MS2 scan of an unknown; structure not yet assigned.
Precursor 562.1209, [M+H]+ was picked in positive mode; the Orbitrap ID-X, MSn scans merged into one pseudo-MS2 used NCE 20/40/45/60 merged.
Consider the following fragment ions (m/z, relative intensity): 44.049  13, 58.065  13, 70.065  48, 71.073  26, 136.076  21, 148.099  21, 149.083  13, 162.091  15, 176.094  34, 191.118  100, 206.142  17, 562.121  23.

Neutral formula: C23H28BrN7O3S. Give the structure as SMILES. CNS(=O)(=O)c1ccccc1Nc1nc(Nc2ccc(N3CCN(C)CC3)cc2OC)ncc1Br. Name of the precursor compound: ALK inhibitor 1.
